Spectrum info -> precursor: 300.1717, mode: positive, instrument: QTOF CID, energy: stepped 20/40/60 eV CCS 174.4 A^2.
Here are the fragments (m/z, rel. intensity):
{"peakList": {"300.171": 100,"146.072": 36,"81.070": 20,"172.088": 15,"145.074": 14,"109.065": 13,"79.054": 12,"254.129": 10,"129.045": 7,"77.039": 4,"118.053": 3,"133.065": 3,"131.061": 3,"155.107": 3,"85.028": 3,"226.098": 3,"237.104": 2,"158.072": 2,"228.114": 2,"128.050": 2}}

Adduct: [M+H]+
Neutral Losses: C2H6O (ethanol) to 254.129
Formula: C17H21N3O2
Groups: aniline nitrogen; benzene ring; pyrimidine
Smiles: CCOC1CC(Nc2ncnc3ccccc23)C12CCCO2
